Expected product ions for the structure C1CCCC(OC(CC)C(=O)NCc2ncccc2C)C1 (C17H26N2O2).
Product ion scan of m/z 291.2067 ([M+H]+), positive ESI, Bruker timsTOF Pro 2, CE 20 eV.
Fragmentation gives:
106.0662 (2),
123.0926 (17),
133.0766 (2),
163.1237 (3),
191.1187 (5),
209.1292 (100),
291.2073 (39)
Ion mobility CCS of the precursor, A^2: 176.1
